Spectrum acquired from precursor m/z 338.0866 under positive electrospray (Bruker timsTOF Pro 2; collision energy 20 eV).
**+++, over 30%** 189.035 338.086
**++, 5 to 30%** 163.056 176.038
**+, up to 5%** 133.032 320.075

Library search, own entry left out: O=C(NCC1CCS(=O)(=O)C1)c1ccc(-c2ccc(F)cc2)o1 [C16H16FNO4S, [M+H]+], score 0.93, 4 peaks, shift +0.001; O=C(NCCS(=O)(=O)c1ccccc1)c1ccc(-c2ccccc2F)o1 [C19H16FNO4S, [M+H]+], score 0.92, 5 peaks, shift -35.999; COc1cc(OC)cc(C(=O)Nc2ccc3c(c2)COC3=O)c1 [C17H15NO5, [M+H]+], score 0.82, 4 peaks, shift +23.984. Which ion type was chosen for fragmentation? [M+H]+. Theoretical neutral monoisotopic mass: 337.0784. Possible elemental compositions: C10H16ClN5O6 (+1.2 ppm), C16H16FNO4S (+2.7 ppm), C11H19N3O5S2 (+8.0 ppm); 84 CHNOPSFCl formulas within 10 ppm. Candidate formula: C16H16FNO4S. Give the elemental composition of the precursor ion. C16H17FNO4S+. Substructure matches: amide, sulfone, benzene ring, furan, aryl fluoride. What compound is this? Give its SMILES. O=C(NCC1CCS(=O)(=O)C1)c1ccc(-c2ccccc2F)o1. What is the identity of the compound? N-[(1,1-dioxo-1lambda6-thiolan-3-yl)methyl]-5-(2-fluorophenyl)furan-2-carboxamide.
